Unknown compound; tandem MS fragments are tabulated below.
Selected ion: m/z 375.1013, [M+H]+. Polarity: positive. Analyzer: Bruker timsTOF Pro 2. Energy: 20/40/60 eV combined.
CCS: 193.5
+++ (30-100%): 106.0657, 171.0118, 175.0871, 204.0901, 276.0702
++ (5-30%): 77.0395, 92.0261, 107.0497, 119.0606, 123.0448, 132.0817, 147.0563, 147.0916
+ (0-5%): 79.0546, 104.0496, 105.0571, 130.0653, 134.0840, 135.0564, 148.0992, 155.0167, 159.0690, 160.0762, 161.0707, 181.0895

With [M+H]+ as the ion type, we get M = 375.1013 - 1.0073 = 374.0940.
Of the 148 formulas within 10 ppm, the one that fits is C18H18N2O5S (+1.0 ppm, RDBE 11).
Top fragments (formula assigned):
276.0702 C14H14NO3S+, loss of C4H5NO2
204.0901 C11H12N2O2+, loss of C7H7O3S
175.0871 C10H11N2O+, loss of C8H8O4S
171.0118 C7H7O3S+, loss of C11H12N2O2
147.0563 C8H7N2O+, loss of C10H12O4S
106.0657 C7H8N+, loss of C11H11NO5S
77.0395 C6H5+, loss of C12H14N2O5S; phenyl
Fragmentation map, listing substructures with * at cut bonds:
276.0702 *Cc1ccc(NS(=O)(=O)c2ccc(OC)cc2)cc1
204.0901 *Nc1ccc(CN2C(=O)CCC2=O)cc1
171.0118 *S(=O)(=O)c1ccc(OC)cc1
106.0657 *Cc1ccc(N*)cc1
Assigned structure c1cc(OC)ccc1S(=O)(=O)Nc1ccc(CN2C(=O)CCC2=O)cc1; molecular formula C18H18N2O5S.
